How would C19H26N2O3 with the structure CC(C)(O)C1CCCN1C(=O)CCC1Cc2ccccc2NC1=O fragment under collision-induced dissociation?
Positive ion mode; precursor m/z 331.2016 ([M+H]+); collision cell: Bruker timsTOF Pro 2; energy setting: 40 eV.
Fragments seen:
95.0864 (3, C7H11+), 112.1129 (14, C7H14N+), 132.0450 (15, C8H6NO+), 146.0607 (10, C9H8NO+), 146.0973 (4, C10H12N+), 158.0610 (11, C10H8NO+), 174.0918 (100, C11H12NO+), 202.0871 (28, C12H12NO2+)
Collision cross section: 180.5
